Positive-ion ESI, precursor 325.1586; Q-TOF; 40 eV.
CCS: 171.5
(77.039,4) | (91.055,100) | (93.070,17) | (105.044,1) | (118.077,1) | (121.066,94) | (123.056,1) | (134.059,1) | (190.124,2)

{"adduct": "[M+H]+", "formula": "C16H24N2O3S", "smiles": "COc1ccccc1CN1CCC(S(=O)(=O)N2CCCC2)C1", "name": "1-[(2-methoxyphenyl)methyl]-3-(pyrrolidine-1-sulfonyl)pyrrolidine"}
